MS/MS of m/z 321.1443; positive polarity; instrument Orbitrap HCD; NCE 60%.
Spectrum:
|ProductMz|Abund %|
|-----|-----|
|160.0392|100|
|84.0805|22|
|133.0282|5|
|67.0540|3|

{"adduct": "[M+H]+", "formula": "C16H20N2O5", "groups": "amide, imide, alcohol, methoxy, benzene ring", "smiles": "COCCC(C)(O)CNC(=O)CN1C(=O)c2ccccc2C1=O"}
